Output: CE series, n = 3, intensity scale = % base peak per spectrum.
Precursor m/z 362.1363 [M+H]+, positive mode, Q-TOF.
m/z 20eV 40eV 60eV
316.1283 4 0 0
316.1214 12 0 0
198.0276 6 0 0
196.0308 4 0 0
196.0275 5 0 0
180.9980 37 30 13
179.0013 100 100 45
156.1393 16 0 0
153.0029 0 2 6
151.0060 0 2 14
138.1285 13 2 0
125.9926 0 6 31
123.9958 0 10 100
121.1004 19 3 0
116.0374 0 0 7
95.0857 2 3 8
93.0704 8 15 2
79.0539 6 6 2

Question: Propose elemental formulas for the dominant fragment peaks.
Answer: 156.1393 C9H18NO+; 138.1285 C9H16N+; 123.9958 C6H3ClN+; 121.1004 C9H13+; 93.0704 C7H9+
Question: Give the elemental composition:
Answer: C17H20ClN5O2
Question: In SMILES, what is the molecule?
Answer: O=C(NCC1CCC2(CCCC2)O1)c1ccc(-n2cnnn2)cc1Cl
